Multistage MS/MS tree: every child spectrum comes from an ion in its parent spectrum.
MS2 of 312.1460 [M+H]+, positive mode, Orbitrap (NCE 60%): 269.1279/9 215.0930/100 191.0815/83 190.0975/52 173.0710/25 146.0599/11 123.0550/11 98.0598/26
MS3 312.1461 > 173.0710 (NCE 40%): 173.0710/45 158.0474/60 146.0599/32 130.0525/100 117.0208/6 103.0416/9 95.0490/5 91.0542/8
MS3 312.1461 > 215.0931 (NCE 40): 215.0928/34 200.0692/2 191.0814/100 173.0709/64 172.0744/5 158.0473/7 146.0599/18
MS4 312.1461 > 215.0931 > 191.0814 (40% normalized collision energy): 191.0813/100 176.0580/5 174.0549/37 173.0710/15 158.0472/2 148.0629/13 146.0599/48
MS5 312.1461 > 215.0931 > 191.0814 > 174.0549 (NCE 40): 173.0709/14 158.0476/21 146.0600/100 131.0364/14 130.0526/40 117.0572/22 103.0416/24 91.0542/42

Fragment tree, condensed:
C16H18N5O2+ -(C6H9N3O)-> C10H9N2O+
Formula: C16H17N5O2
Smiles: COc1ccc2c(C)nc(Nc3nc(=O)c(C)c(C)[nH]3)nc2c1
